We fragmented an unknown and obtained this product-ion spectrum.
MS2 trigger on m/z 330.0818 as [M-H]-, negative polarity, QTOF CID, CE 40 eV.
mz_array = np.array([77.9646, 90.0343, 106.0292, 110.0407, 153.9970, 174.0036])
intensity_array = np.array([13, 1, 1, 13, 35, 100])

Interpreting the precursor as [M-H]- gives M = 330.0818 + 1.0073, i.e. 331.0891 Da.
Of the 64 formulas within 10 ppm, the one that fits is C14H18FNO5S (+0.3 ppm, RDBE 6).
Sub-formulas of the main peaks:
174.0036 C6H5FNO2S-, loss of C8H12O3
153.9970 C6H4NO2S-, loss of C8H13FO3
77.9646 NO2S-, loss of C14H17FO3
For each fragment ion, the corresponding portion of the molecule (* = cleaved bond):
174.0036 *NS(=O)(=O)c1ccccc1F
153.9970 *NS(=O)(=O)c1ccccc1*
77.9646 *NS(*)(=O)=O
Formula C14H18FNO5S - structure O=C(O)C(CNS(=O)(=O)c1ccccc1F)C1CCOCC1.
